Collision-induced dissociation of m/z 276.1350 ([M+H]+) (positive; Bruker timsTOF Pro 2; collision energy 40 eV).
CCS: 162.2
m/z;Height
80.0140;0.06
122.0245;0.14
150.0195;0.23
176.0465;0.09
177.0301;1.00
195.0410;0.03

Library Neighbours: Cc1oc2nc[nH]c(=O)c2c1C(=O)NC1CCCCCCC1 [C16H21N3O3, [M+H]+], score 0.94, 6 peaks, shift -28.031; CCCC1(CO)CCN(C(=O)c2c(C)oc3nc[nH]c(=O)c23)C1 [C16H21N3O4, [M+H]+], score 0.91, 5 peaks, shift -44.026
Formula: C14H17N3O3
Smiles: Cc1oc2nc[nH]c(=O)c2c1C(=O)NC(C)CC1CC1
Name: N-(1-cyclopropylpropan-2-yl)-6-methyl-4-oxo-3H,4H-furo[2,3-d]pyrimidine-5-carboxamide
